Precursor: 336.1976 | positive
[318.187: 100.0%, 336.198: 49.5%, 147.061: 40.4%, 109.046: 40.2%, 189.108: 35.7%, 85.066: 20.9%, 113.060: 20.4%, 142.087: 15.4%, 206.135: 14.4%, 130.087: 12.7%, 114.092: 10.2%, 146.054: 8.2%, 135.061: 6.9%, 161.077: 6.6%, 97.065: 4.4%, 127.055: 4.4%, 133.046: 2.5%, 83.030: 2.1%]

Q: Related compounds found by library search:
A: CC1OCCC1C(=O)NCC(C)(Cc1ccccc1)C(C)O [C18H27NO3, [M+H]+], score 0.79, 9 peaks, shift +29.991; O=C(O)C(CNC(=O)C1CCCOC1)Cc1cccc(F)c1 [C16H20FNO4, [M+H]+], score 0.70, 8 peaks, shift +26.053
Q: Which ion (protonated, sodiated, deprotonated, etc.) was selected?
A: [M+H]+
Q: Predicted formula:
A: C19H26FNO3
Q: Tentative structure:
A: O=C(NCC1(Cc2ccc(F)cc2)CCCC1O)C1CCOCC1
Q: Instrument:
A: Bruker timsTOF Pro 2
Q: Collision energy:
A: 20/40/60 eV combined
Q: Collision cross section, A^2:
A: 177.0
